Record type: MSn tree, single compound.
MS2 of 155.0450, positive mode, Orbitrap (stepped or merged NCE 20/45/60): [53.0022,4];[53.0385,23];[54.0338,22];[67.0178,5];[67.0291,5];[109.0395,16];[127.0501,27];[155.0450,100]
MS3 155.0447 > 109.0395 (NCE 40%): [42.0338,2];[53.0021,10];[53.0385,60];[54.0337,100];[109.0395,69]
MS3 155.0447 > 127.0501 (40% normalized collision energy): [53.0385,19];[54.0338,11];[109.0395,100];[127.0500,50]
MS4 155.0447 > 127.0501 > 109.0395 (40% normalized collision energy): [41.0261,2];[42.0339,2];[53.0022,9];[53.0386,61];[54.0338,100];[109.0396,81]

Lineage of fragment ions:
C6H7N2O3+ -(CH2O2)-> C5H5N2O+
C6H7N2O3+ -(CO)-> C5H7N2O2+ -(H2O)-> C5H5N2O+
{"adduct": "[M+H]+", "formula": "C6H6N2O3", "smiles": "Cc1cc(=O)c(C(=O)O)n[nH]1"}
